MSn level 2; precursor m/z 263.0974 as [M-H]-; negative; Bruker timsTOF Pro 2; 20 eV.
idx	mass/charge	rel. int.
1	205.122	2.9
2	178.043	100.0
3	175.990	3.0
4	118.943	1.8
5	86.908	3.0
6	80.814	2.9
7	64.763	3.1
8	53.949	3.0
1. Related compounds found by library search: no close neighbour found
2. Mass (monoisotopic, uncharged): 264.1045
3. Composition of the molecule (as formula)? C12H16N4OS
4. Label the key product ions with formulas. 178.043 C8H8N3S-
5. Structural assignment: CC(C)NC(=O)Nc1ccnn1Cc1cccs1
